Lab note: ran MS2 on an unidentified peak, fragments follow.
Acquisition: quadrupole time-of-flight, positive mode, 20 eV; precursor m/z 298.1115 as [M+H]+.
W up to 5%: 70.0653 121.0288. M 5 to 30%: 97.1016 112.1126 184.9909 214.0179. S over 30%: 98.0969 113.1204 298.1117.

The [M+H]+ assignment implies a neutral mass of 298.1115 - 1.0073 = 297.1042 Da.
Formula: C14H19NO4S, +2.5 ppm, RDBE 6 (one of 30 candidates at 10 ppm).
Fragments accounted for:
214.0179 C8H8NO4S+, loss of C6H12
113.1204 C7H15N+, loss of C7H5O4S
112.1126 C7H14N+, loss of C7H6O4S
98.0969 C6H12N+, loss of C8H8O4S
97.1016 C7H13+, loss of C7H7NO4S
Record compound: 3-[(3,5-dimethylpiperidin-1-yl)sulfonyl]benzoic acid [C14H19NO4S] CC1CC(C)CN(S(=O)(=O)c2cccc(C(=O)O)c2)C1
